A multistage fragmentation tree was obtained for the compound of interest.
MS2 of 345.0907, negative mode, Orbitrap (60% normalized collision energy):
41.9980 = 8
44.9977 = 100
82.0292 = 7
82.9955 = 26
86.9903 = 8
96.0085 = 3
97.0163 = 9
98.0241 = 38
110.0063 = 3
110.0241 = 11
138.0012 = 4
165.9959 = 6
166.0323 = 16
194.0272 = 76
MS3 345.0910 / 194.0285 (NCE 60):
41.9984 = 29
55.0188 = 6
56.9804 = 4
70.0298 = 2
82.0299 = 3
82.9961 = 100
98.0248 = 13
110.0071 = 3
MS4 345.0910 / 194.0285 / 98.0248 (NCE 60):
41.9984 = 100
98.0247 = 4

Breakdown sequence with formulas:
C17H17N2O4S-, minus C8H9NO2 gives C9H8NO2S-, minus C5H4S gives C4H4NO2-
ADDUCT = [M+HCOO]-
FORMULA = C16H16N2O2S
SMILES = O=C(NCc1cccs1)C1CC(=O)N(c2ccccc2)C1
